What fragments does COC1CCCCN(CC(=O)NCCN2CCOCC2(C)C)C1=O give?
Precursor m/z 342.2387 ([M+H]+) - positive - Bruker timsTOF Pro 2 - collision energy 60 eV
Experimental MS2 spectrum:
70.0653 7 C4H8N+
81.0571 4 C5H7N+
96.0811 100 C6H10N+
98.0968 64 C6H12N+
124.0758 5 C7H10NO+
128.1072 48 C7H14NO+
142.1230 5 C8H16NO+
167.1179 10 C9H15N2O+
Ion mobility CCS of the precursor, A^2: 175.3
